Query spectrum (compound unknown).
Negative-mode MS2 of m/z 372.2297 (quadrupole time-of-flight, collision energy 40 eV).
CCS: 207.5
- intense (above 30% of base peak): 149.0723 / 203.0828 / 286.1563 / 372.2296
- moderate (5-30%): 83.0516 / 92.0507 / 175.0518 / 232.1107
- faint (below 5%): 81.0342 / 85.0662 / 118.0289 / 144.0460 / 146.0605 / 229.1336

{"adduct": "[M-H]-", "formula": "C21H31N3O3", "name": "3-{2-[4-(cyclopentyloxy)piperidin-1-yl]propanamido}-N-methylbenzamide", "smiles": "CNC(=O)c1cccc(NC(=O)C(C)N2CCC(OC3CCCC3)CC2)c1"}
